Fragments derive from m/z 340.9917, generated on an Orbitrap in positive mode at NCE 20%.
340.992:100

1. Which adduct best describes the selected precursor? [M+H]+
2. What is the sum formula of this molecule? C16H9BrN2O2
